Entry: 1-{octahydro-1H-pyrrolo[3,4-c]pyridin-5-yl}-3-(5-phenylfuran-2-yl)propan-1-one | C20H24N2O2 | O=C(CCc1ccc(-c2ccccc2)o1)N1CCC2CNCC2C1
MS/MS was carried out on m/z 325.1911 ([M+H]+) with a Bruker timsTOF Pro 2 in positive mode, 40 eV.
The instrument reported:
Strong, > 30 % at m/z 157.0654 [C11H9O+] 127.1236 [C7H15N2+].
Medium, 5–30 % at m/z 110.0966 [C7H12N+] 105.0339 [C7H5O+] 125.1075 [C7H13N2+] 94.0652 [C6H8N+] 171.0814 [C12H11O+] 96.0809 [C6H10N+].
CCS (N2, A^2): 170.5
